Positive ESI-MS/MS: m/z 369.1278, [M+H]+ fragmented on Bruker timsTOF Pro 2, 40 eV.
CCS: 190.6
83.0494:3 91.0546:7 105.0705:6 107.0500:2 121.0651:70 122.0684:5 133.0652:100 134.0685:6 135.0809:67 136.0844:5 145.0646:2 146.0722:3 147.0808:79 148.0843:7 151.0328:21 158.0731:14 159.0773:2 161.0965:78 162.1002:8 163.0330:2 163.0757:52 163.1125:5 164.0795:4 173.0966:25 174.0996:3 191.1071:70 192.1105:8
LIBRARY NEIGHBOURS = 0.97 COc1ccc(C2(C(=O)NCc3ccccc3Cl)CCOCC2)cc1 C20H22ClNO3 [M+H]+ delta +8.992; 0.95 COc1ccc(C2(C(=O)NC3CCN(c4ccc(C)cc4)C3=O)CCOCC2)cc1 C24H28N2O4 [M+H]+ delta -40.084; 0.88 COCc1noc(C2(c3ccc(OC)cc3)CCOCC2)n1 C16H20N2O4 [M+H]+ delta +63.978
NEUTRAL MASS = 368.1195
FORMULA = C20H20N2O3S
SMILES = COc1ccc(C2(C(=O)Nc3nc4ccccc4s3)CCOCC2)cc1
